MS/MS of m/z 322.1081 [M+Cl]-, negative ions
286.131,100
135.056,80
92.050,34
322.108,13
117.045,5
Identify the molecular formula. C14H17N5O2
Which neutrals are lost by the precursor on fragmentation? ClH (hydrogen chloride) to 286.131
Unsaturation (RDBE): 9
Identify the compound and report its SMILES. Cc1cc(CNC(=O)Nc2ccc(C(N)=O)cc2)n(C)n1
Instrument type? Orbitrap ID-X
Energy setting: stepped or merged NCE 15/20/60
